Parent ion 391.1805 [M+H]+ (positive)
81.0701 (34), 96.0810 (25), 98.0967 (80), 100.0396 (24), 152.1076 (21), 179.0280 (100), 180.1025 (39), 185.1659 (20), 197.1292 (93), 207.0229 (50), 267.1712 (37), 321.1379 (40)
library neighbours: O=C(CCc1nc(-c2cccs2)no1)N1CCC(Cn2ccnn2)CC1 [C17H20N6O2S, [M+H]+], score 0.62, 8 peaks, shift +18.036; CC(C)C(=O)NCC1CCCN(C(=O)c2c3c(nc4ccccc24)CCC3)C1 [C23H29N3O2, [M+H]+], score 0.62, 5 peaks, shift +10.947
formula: C19H26N4O3S
precursor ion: C19H27N4O3S+
fragments: 321.1379 C15H21N4O2S+, 197.1292 C10H17N2O2+, 180.1025 C10H14NO2+, 179.0280 C8H7N2OS+, 152.1076 C9H14NO+, 98.0967 C6H12N+, 96.0810 C6H10N+, 81.0701 C6H9+
smiles: CCCC(=O)NCC1CCCN(C(=O)CCc2nc(-c3ccsc3)no2)C1
instrument: Bruker timsTOF Pro 2
collision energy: 40 eV
ccs: 186.2
